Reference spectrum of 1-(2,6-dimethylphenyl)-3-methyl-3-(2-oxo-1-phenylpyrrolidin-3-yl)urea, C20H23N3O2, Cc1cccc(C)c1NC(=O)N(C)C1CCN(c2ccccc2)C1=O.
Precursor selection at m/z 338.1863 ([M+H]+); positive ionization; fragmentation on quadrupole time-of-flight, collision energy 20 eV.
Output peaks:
> 30 %	245.129 [C14H17N2O2+]	338.187 [C20H24N3O2+]	217.098 [C12H13N2O2+]	191.118 [C11H15N2O+]
≤ 5 %	233.129 [C13H17N2O2+]	106.066 [C7H8N+]	98.061 [C5H8NO+]	189.104 [C11H13N2O+]
Collision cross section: 184.2
